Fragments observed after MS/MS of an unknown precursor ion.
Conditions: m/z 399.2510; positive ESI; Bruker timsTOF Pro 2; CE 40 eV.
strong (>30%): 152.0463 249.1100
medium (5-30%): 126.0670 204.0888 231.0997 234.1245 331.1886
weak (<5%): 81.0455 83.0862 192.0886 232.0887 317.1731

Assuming [M+H]+, subtracting the adduct gives 399.2510 - 1.0073 = 398.2437 Da for the neutral.
Tolerance 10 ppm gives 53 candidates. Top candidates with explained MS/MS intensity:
C16H33F3N6S -0.6 ppm, 99%
C18H31FN6O3 -1.1 ppm, 99%
C21H30N6O2 +1.8 ppm, 99%
C19H35N4O3P -2.4 ppm, 99%
C16H31ClN10 +3.9 ppm, 95%
Candidate C21H30N6O2 preferred (+1.8 ppm, RDBE 10); candidates such as C16H33F3N6S achieve the same coverage only with more heteroatom kinds.
Can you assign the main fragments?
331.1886 C16H23N6O2+, loss of C5H8
249.1100 C10H13N6O2+, loss of C11H18
234.1245 C12H16N3O2+, loss of C9H15N3
231.0997 C10H11N6O+, loss of C11H20O
204.0888 C9H10N5O+, loss of C12H21NO
192.0886 C8H10N5O+, loss of C13H21NO
152.0463 C6H6N3O2+, loss of C15H25N3
126.0670 C5H8N3O+, loss of C16H23N3O
Possible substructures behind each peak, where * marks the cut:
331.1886 *n1ncc(NC(=O)c2cnn(CC(=O)NC3CCCCC3)c2)c1C
249.1100 *NC(=O)Cn1cc(C(=O)Nc2cnn(*)c2C)cn1
234.1245 *C(=O)c1cnn(CC(=O)NC2CCCCC2)c1
204.0888 *Cn1cc(C(=O)Nc2cnn(*)c2C)cn1
The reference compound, c1(NC(=O)c2cnn(CC(=O)NC3CCCCC3)c2)cnn(C2CCCC2)c1C, has the formula C21H30N6O2.
